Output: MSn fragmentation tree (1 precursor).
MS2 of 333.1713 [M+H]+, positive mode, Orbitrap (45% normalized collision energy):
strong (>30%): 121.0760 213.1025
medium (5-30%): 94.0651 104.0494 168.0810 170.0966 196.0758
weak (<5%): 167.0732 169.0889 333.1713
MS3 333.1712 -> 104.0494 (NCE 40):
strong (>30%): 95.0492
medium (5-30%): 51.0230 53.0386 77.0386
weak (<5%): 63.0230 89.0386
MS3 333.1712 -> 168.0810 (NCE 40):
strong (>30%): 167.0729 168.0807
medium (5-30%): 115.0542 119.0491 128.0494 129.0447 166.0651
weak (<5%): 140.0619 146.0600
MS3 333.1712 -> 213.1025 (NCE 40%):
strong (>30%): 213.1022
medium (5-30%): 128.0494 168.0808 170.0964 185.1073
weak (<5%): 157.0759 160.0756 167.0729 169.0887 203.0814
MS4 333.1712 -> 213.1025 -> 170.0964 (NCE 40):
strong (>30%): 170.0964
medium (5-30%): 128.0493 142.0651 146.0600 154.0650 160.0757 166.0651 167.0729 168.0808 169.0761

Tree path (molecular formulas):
C20H21N4O+ -(C13H15N3O)-> C7H6N+
C20H21N4O+ -(C8H11N3O)-> C12H10N+
C20H21N4O+ -(C7H8N2)-> C13H13N2O+ -(CHNO)-> C12H12N+
What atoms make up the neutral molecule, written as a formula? C20H20N4O
Identify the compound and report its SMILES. O=C(NC1CCc2nc[nH]c2C1)c1cc(C2CC2)nc2ccccc12
